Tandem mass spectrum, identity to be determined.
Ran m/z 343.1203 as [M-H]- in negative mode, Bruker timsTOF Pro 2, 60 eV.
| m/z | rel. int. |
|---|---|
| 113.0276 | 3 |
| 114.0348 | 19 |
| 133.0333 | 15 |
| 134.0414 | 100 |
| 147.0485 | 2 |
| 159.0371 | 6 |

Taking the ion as [M-H]-, the neutral mass is 343.1203 + 1.0073 = 344.1276 Da.
75 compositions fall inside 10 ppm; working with C17H17FN4O3 (-2.6 ppm; RDBE 11).
Product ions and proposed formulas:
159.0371 C9H4FN2-, loss of C8H12N2O3
134.0414 C8H5FN-, loss of C9H11N3O3
133.0333 C8H4FN-, loss of C9H12N3O3
114.0348 C8H4N-, loss of C9H12FN3O3
Identified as c1c(C(=O)N2CCOC(C)C2c2nc(C)no2)[nH]c2cccc(F)c12 (molecular formula C17H17FN4O3).
